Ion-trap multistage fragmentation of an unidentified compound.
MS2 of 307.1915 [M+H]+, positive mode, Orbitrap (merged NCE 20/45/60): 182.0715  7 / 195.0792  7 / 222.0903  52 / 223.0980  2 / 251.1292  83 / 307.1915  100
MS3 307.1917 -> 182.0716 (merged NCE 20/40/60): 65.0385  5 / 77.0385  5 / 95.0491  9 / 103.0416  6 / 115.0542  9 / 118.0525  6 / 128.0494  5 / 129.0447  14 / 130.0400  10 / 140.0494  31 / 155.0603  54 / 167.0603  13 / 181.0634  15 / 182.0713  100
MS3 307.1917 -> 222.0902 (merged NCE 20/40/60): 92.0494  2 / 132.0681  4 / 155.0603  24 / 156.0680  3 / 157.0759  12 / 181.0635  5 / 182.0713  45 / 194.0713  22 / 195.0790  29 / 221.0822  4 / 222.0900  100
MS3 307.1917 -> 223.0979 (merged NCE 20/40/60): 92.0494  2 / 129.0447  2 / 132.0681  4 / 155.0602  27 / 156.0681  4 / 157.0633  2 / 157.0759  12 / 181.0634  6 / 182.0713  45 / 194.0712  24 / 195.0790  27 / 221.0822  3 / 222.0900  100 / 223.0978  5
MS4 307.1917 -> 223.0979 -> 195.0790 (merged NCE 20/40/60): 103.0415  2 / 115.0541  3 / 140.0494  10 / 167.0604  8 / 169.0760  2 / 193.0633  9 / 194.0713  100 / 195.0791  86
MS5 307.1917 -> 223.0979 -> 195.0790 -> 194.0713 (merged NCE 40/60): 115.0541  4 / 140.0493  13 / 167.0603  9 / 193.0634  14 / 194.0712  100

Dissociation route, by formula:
C19H23N4+ -(C6H13)-> C13H10N4+
C19H23N4+ -(C6H12)-> C13H11N4+ -(CH2N)-> C12H9N3+ -(H)-> C12H8N3+
formula	C19H22N4
smiles	CCCc1cc(NC(C)CC)n2c(nc3ccccc32)c1C#N
